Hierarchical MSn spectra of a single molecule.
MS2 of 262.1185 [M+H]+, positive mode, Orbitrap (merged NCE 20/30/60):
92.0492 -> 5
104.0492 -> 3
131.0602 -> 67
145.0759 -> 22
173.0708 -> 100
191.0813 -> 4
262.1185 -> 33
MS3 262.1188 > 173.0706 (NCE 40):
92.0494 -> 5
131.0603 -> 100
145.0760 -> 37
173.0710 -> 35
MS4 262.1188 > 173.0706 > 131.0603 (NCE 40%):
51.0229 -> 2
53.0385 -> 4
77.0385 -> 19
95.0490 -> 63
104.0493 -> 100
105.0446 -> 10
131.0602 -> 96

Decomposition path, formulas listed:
C13H16N3O3+ -(C3H7NO2)-> C10H9N2O+ -(C2H2O)-> C8H7N2+
Q: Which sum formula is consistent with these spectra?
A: C13H15N3O3
Q: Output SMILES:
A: CC(NC(=O)CCc1nc2ccccc2[nH]1)C(=O)O
